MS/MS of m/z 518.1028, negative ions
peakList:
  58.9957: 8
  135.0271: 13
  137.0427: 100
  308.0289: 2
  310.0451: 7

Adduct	[M-H]-
Neutral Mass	519.1093
Formula	C29H26ClNO2S2
Smiles	O=C(O)CCSC(SCCc1ccccc1)c1ccc(C=Cc2ccnc3cc(Cl)ccc23)cc1
Instrument	Orbitrap ID-X
Collision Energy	20% (normalized)
